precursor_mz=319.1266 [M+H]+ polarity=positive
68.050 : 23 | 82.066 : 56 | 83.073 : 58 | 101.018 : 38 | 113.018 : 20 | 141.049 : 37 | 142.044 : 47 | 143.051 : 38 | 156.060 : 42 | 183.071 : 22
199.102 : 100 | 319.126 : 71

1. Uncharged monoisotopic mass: 318.1184
2. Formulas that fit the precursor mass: C15H21F2O3P (-1.0 ppm), C12H22N4O2S2 (+2.8 ppm), C17H16F2N2O2 (+4.2 ppm), C11H18N4O7 (+5.6 ppm), C16H24ClFOS (-8.5 ppm); 57 CHNOPSFCl formulas within 10 ppm
3. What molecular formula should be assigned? C12H22N4O2S2
4. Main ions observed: 199.102 C8H15N4S+, 156.060 C6H10N3S+, 142.044 C5H8N3S+, 141.049 C6H9N2S+, 101.018 C3H5N2S+, 83.073 C5H9N+, 82.066 C5H8N+, 68.050 C4H6N+
5. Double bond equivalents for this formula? 4
6. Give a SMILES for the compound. Cc1nsc(N2CCCN(S(=O)(=O)CC(C)C)CC2)n1
7. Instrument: Bruker timsTOF Pro 2
8. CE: 40 eV
9. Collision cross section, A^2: 165.1
